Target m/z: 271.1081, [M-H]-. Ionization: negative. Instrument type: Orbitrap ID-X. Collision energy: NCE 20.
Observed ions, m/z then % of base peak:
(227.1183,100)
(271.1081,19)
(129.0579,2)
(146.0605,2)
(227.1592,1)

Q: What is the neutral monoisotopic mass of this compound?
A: 272.1161
Q: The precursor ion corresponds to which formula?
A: C15H15N2O3-
Q: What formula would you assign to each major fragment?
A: 227.1183 C14H15N2O-
Q: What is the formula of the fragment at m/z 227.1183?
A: C14H15N2O-
Q: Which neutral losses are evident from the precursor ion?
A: CO2 (carbon dioxide) to 227.1183
Q: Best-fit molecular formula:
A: C15H16N2O3
Q: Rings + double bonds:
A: 9
Q: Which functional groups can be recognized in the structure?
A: carboxylic acid; amide; benzene ring; indole; pyrrolidine
Q: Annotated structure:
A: O=C(O)c1cn(CC(=O)N2CCCC2)c2ccccc12
